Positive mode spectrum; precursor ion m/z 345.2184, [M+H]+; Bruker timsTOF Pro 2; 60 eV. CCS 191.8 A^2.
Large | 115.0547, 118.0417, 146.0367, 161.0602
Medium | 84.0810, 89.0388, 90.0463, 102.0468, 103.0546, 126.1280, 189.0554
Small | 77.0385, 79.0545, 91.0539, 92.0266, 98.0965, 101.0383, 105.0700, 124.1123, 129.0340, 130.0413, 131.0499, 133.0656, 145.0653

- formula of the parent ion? C20H29N2O3+
- What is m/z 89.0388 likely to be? C7H5+
- Assign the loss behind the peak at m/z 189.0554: C9H20N2
- Which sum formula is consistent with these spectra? C20H28N2O3
- Best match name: 8-methoxy-N-methyl-N-(1-propylpiperidin-4-yl)-2H-chromene-3-carboxamide
- Suggested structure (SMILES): O=C(C1=Cc2cccc(OC)c2OC1)N(C)C1CCN(CCC)CC1
